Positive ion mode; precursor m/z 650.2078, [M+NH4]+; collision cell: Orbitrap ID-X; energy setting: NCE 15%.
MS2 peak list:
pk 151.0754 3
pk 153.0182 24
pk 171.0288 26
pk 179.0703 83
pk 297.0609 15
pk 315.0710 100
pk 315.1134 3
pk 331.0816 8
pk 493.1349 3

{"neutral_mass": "632.1741", "precursor_ion": "C30H36NO15+", "fragments": "315.0710 C13H15O9+; 179.0703 C10H11O3+; 171.0288 C7H7O5+", "formula": "C30H32O15", "rdbe": "15", "class": "Lipids and lipid-like molecules > Prenol lipids", "np_class": "Terpenoids / Monoterpenoids / Pinane monoterpenoids", "groups": "ester; phenol; alcohol; glycoside; benzene ring", "name": "galloylpaeoniflorin", "smiles": "CC12CC3(O)OC(O1)C1(COC(=O)c4ccccc4)C3CC21OC1OC(COC(=O)c2cc(O)c(O)c(O)c2)C(O)C(O)C1O"}
